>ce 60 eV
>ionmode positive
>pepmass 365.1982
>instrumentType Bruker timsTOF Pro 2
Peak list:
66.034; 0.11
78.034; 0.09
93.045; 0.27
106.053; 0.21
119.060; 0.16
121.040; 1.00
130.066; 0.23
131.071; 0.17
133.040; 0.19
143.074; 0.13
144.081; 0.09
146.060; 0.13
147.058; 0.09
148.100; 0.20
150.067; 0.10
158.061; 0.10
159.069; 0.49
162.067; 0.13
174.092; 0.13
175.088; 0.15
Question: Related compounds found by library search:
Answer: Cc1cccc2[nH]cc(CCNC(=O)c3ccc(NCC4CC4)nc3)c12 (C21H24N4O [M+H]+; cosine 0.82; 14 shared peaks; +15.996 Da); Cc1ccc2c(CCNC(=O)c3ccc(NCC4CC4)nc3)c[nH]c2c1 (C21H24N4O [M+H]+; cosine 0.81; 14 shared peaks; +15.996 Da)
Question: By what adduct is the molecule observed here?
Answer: [M+H]+
Question: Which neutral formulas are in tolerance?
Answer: C14H24N10S (+0.9 ppm), C21H24N4O2 (+2.7 ppm), C13H28N6O4S (+4.5 ppm), C18H28N4O2S (-6.5 ppm); 47 CHNOPSFCl formulas within 10 ppm
Question: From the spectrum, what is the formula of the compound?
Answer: C21H24N4O2
Question: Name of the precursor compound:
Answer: 6-[(cyclopropylmethyl)amino]-N-[2-(4-methoxy-1H-indol-3-yl)ethyl]pyridine-3-carboxamide
Question: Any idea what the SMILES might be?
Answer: COc1cccc2[nH]cc(CCNC(=O)c3ccc(NCC4CC4)nc3)c12
